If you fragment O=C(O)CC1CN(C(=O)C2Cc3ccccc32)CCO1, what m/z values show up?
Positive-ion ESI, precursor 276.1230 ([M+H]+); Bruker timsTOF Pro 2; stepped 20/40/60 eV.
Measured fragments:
77.039  7, 85.029  15, 88.040  5, 91.055  7, 103.055  21, 105.070  19, 115.055  5, 119.086  6, 129.071  6, 130.062  9, 144.082  5, 164.108  15, 188.108  7, 216.103  24, 248.129  100, 258.113  9, 276.124  21
CCS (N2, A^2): 161.9
